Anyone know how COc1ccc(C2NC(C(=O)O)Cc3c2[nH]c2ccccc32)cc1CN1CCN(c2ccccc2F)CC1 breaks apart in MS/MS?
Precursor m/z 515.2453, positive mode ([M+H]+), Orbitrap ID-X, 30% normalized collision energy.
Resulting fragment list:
5-30%: 130.065	135.080	136.076	160.076	174.092	179.098	247.099	248.108	442.229
above 30% of base peak: 169.076	262.123	264.139	274.123	291.150	335.139
